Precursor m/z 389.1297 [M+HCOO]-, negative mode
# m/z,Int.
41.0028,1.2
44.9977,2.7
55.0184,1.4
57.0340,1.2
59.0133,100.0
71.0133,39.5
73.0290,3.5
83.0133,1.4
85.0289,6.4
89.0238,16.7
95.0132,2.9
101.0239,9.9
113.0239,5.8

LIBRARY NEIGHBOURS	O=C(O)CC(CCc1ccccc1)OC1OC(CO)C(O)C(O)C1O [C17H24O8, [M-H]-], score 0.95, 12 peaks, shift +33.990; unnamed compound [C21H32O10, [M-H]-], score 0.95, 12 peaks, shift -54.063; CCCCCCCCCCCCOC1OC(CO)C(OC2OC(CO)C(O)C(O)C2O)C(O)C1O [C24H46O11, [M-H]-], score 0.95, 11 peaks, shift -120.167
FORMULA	C12H24O11
FRAGMENTS	89.0238 C3H5O3-; 71.0133 C3H3O2-; 59.0133 C2H3O2-
DIAGNOSTIC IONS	113.0239 = hexuronic-acid or hexose ring fragment; 59.0133 = acetate or sugar cross-ring ion
CLASS	Fatty Acyls / Fatty acyl glycosides
NP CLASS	Carbohydrates > Saccharides
GROUPS	alcohol, glycoside
SMILES	OCC(O)C(O)C(OC1OC(CO)C(O)C(O)C1O)C(O)CO
REPORTED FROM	Helianthus annuus
INSTRUMENT	Orbitrap ID-X
COLLISION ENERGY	60% (normalized)
